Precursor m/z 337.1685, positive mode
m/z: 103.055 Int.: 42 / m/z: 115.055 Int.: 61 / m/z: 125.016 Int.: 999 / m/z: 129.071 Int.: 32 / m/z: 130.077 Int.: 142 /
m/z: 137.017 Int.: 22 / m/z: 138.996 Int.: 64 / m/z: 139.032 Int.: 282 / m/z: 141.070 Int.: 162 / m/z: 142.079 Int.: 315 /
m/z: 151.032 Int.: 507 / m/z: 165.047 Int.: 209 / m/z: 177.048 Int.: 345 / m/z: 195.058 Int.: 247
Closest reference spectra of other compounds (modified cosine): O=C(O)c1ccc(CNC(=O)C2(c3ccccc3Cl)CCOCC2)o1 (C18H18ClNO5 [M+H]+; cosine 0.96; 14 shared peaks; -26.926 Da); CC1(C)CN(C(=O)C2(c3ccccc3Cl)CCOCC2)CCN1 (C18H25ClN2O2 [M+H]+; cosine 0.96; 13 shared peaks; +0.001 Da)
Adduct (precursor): [M+H]+
Formula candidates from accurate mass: C18H25ClN2O2 (+2.3 ppm), C16H24N4O2S (-2.3 ppm), C11H19F3N8O (-6.5 ppm); 45 CHNOPSFCl formulas within 10 ppm
Anyone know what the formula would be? C18H25ClN2O2
Anything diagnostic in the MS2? 125.016 = chlorobenzyl
2D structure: CNC1CCN(C(=O)C2(c3ccccc3Cl)CCOCC2)CC1
Instrument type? Bruker timsTOF Pro 2
CE: 40 eV
Collision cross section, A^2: 173.5
